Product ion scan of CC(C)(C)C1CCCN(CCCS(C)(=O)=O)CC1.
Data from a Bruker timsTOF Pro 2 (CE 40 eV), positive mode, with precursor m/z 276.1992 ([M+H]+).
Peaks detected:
dominant, 30-100%: 121.032 [C4H9O2S+], 168.175 [C11H22N+], 276.200 [C14H30NO2S+]
intermediate, 5-30%: 154.160 [C10H20N+], 196.207 [C13H26N+], 98.097 [C6H12N+], 140.144 [C9H18N+], 150.059 [C5H12NO2S+], 123.028, 112.112 [C7H14N+]
minor, 0-5%: 65.006 [CH5OS+], 69.070 [C5H9+], 220.136 [C10H22NO2S+], 70.065 [C4H8N+]
